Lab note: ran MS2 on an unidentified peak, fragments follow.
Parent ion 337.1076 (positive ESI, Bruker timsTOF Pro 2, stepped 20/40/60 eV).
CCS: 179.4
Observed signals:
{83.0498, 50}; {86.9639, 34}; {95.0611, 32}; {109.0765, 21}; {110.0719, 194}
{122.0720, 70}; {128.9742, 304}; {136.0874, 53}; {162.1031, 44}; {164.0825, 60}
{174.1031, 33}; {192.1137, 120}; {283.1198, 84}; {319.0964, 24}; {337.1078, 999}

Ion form [M+H]+; neutral M computed as 337.1076 - 1.0073 = 336.1003.
Mass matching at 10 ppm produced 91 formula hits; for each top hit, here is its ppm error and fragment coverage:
C12H18ClFN4O4 +0.8 ppm, 90%
C11H18FN4O5P +1.3 ppm, 93%
C9H20F3N4O2PS +1.9 ppm, 72%
C10H14F2N6O5 +2.8 ppm, 62%
C15H17ClN4O3 +4.2 ppm, 93%
Candidate C15H17ClN4O3 preferred (+4.2 ppm, RDBE 9); candidates such as C11H18FN4O5P achieve the same coverage only with more heteroatom kinds.
Which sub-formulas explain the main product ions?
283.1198 C15H15N4O2+, loss of ClH3O
192.1137 C10H14N3O+, loss of C5H4ClNO2
164.0825 C8H10N3O+, loss of C7H8ClNO2
162.1031 C9H12N3+, loss of C6H6ClNO3
136.0874 C7H10N3+, loss of C8H8ClNO3
128.9742 C5H2ClO2+, loss of C10H16N4O
122.0720 C6H8N3+, loss of C9H10ClNO3
110.0719 C5H8N3+, loss of C10H10ClNO3
83.0498 C5H7O+, loss of C10H11ClN4O2
Give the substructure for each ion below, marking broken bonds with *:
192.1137 *C1CCOCC1Nc1ccnc(C)n1
164.0825 *COCC(*)Nc1ccnc(C)n1
136.0874 *CC(*)Nc1ccnc(C)n1
128.9742 *C(=O)c1ccoc1Cl
The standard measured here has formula C15H17ClN4O3 and structure c1(C(=O)NC2CCOCC2Nc2ccnc(C)n2)ccoc1Cl.
